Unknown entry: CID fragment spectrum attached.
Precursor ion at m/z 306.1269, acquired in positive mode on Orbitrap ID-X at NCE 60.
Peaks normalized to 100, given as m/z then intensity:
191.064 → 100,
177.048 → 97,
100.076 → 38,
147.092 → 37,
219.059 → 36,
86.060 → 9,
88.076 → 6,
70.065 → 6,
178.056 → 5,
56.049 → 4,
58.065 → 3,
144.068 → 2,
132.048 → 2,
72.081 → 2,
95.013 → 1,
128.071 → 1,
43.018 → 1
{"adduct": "[M+H]+", "diagnostic_ions": "100.076 = methylene-morpholinium", "formula": "C15H19N3O2S", "rdbe": "8", "groups": "amide; thioether; benzene ring; morpholine; imidazole", "smiles": "Cc1ccc2[nH]c(SCC(=O)N3CCOCC3)nc2c1C"}
